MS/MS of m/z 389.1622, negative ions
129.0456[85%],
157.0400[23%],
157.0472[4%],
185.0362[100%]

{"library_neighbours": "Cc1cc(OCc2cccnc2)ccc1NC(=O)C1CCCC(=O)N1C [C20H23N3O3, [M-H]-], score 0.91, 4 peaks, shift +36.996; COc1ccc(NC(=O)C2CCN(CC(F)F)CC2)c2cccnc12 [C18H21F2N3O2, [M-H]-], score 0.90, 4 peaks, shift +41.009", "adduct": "[M-H]-", "formula": "C22H22N4O3", "fragments": "185.0362 C10H5N2O2-, 157.0400 C9H5N2O-, 129.0456 C8H5N2-", "rdbe": "14", "name": "N-(8-methoxyquinolin-5-yl)-1-(pyridine-3-carbonyl)piperidine-2-carboxamide", "smiles": "COc1ccc(NC(=O)C2CCCCN2C(=O)c2cccnc2)c2cccnc12", "instrument": "Bruker timsTOF Pro 2", "collision_energy": "60 eV", "ccs": "197.5"}
